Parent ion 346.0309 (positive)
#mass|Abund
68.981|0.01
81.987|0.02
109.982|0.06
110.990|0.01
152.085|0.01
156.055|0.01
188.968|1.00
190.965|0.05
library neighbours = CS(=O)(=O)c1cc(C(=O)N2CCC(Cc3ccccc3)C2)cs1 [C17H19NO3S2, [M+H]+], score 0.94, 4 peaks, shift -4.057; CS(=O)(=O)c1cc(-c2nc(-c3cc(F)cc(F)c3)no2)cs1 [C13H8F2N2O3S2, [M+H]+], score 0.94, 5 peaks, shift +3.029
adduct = [M+H]+
neutral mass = 345.0242
formula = C15H11N3O3S2
groups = sulfone, benzene ring, indole, thiophene
name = 4-[5-(5-methanesulfonylthiophen-3-yl)-1,2,4-oxadiazol-3-yl]-1H-indole
smiles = CS(=O)(=O)c1cc(-c2nc(-c3cccc4[nH]ccc34)no2)cs1
instrument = Bruker timsTOF Pro 2
collision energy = 40 eV
ccs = 178.8
